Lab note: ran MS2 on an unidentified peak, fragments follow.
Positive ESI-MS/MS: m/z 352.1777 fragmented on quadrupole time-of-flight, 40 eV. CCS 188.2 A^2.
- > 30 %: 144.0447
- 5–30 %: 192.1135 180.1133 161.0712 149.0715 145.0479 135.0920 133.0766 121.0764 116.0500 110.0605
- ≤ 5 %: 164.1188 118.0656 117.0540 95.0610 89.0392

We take [M+H]+, so the intact neutral weighs 352.1777 - 1.0073 = 351.1704 Da.
38 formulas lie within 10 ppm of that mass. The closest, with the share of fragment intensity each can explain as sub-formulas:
C16H22FN5O3 -0.7 ppm, 97%
C17H26N3O3P -2.1 ppm, 97%
C19H21N5O2 +2.6 ppm, 97%
C18H26ClN3O2 -2.7 ppm, 97%
Result: C19H21N5O2 (+2.6 ppm, RDBE 12). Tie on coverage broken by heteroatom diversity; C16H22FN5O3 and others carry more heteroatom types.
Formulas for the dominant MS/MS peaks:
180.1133 C9H14N3O+, loss of C10H8N2O
161.0712 C9H9N2O+, loss of C10H13N3O
144.0447 C9H6NO+, loss of C10H16N4O
116.0500 C8H6N+, loss of C11H16N4O2
110.0605 C6H8NO+, loss of C13H14N4O
Substructures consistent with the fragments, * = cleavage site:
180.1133 *C1CC(=O)N(C)C1c1cnn(C)c1
161.0712 *NC(=O)c1cc2ccccn2c1
144.0447 *C(=O)c1cc2ccccn2c1
116.0500 *c1cc2ccccn2c1
Best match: CN1C(=O)CC(CNC(=O)c2cc3ccccn3c2)C1c1cnn(C)c1 [C19H21N5O2]
